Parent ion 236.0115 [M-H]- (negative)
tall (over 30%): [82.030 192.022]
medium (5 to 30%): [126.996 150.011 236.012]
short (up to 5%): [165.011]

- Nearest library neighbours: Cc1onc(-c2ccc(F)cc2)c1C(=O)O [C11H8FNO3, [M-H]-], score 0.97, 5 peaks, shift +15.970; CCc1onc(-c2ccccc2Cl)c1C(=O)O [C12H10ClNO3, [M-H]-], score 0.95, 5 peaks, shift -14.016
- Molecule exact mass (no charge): 237.0193
- From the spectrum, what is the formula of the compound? C11H8ClNO3
- Neutral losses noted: CO2 (carbon dioxide) to 192.022
- Functional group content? carboxylic acid, benzene ring, aryl chloride
- Report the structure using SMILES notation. Cc1onc(-c2ccccc2Cl)c1C(=O)O
- Which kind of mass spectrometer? Orbitrap ID-X
- CE: NCE 15%
